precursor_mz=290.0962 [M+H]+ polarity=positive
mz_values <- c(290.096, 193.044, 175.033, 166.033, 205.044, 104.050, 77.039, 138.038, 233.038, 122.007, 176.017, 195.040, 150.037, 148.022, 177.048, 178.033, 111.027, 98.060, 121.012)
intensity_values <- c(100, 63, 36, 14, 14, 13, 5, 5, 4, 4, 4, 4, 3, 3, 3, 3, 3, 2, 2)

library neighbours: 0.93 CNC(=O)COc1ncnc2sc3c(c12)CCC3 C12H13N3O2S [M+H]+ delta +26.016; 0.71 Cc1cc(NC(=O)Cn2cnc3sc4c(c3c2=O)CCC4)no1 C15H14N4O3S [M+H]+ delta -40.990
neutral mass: 289.0885
formula: C14H15N3O2S
fragments: 233.038 C11H9N2O2S+, 205.044 C10H9N2OS+, 193.044 C9H9N2OS+, 176.017 C9H6NOS+, 175.033 C9H7N2S+
smiles: C=CCNC(=O)COc1ncnc2sc3c(c12)CCC3
instrument: Bruker timsTOF Pro 2
collision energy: 20/40/60 eV combined
ccs: 169.3
